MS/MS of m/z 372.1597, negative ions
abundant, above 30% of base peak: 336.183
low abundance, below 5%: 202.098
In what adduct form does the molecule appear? [M+Cl]-. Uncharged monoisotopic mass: 337.1903. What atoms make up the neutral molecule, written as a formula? C19H23N5O. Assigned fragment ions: 336.183 C19H22N5O-, 202.098 C11H12N3O-. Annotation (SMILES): CCc1nc2ccccc2n1CC(=O)N1CCCCC1c1ncc[nH]1. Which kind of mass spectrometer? Orbitrap ID-X. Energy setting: 20% (normalized).
